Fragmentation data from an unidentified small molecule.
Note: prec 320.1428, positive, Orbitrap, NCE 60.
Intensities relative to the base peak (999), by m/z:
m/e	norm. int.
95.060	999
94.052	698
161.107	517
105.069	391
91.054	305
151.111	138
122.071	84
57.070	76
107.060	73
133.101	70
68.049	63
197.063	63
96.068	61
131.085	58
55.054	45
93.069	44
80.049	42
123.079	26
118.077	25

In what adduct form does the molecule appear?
[M+H]+
Candidate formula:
C16H21N3O2S
Groups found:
sulfonamide; benzene ring; imidazole
What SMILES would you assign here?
CC(C)(C)c1ccc(S(=O)(=O)N2CCc3nc[nH]c3C2)cc1
